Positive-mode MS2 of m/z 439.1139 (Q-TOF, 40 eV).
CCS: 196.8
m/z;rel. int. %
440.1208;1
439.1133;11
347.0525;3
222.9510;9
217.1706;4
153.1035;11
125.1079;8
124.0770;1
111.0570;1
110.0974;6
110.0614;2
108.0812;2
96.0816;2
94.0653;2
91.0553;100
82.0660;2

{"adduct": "[M+H]+", "neutral_mass": "438.1055", "precursor_ion": "C22H24BrN4O+", "fragments": "222.9510 C8H4BrN2O+, 153.1035 C8H13N2O+, 125.1079 C7H13N2+, 110.0974 C7H12N+, 91.0553 C7H7+", "diagnostic_ions": "91.0553 = benzyl/tropylium", "formula": "C22H23BrN4O", "rdbe": "13", "groups": "amide, tertiary amine, benzene ring, pyridine, pyrrolidine, aryl bromide", "smiles": "O=C(c1c[nH]c2ncc(Br)cc12)N1CCC2(CCN(Cc3ccccc3)C2)C1", "name": "2-benzyl-7-{5-bromo-1H-pyrrolo[2,3-b]pyridine-3-carbonyl}-2,7-diazaspiro[4.4]nonane"}
